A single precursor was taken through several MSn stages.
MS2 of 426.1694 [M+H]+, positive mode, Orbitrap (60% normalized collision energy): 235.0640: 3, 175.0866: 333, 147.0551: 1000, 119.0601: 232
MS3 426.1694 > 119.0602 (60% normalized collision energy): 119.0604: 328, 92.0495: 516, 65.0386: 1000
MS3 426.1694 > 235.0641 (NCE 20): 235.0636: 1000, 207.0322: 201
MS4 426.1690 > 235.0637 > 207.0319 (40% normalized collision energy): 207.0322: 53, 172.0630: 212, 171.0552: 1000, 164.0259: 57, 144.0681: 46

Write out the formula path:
C22H25ClN5O2+ -(C15H18ClN3O2)-> C7H7N2+
C22H25ClN5O2+ -(C10H13N3O)-> C12H12ClN2O+ -(C2H4)-> C10H8ClN2O+
Question: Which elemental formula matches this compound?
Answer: C22H24ClN5O2
Question: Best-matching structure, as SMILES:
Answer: O=c1[nH]c2ccccc2n1CCCN1CCC(n2c(=O)[nH]c3cc(Cl)ccc32)CC1
Question: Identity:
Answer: domperidone
